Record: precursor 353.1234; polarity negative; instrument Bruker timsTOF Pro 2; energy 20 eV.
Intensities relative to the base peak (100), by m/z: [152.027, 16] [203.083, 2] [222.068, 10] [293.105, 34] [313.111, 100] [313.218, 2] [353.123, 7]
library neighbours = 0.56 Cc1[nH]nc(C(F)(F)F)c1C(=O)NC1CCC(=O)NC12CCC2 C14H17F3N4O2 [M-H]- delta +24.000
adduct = [M-H]-
candidate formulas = C16H17F3N4O2 (+0.9 ppm), C14H14N10O2 (+1.6 ppm), C22H15FN4 (+7.3 ppm); 82 CHNOPSFCl formulas within 10 ppm
formula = C16H17F3N4O2
smiles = CCNC(=O)c1ccc(C)c(NC(=O)c2ccnn2CC(F)(F)F)c1
